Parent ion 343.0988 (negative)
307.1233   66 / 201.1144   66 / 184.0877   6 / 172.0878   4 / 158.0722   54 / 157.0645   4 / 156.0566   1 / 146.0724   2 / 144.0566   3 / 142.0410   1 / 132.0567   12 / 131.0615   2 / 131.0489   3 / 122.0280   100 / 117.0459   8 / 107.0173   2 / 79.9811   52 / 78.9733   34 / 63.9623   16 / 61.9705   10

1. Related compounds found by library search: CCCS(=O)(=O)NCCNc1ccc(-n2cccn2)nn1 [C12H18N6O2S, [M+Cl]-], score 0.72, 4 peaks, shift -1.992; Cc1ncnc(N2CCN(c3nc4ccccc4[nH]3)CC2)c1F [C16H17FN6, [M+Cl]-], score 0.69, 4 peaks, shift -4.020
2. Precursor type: [M+Cl]-
3. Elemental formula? C14H20N4O2S
4. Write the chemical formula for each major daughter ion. 307.1233 C14H19N4O2S-; 201.1144 C11H13N4-; 158.0722 C9H8N3-; 132.0567 C7H6N3-; 122.0280 C3H8NO2S-; 79.9811 H2NO2S-; 78.9733 HNO2S-; 63.9623 O2S-
5. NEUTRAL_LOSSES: ClH (hydrogen chloride) to 307.1233
6. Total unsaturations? 7
7. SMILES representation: c1ccc2[nH]c(N3CCN(S(=O)(=O)CCC)CC3)nc2c1
8. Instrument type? Orbitrap ID-X, MSn scans merged into one pseudo-MS2
9. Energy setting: stepped or merged NCE 15/20/40/60
